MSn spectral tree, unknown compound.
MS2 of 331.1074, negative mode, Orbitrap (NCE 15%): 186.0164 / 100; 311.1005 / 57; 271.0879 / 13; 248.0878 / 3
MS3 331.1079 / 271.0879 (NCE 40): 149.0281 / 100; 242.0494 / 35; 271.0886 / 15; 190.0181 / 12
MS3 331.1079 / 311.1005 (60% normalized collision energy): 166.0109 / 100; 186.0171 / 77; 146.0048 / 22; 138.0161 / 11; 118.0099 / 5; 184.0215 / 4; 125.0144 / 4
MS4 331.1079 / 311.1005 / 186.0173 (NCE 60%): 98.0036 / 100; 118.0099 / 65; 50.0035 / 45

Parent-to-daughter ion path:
C15H15F4N2O2-, minus F3H3 gives C15H12FN2O2-
C15H15F4N2O2-, minus FH gives C15H14F3N2O2-, minus C7H11NO gives C8H3F3NO-
Adduct	[M-H]-
Formula	C15H16F4N2O2
Smiles	NC(=O)C1(CNC(=O)C(F)(F)c2c(F)cccc2F)CCCC1
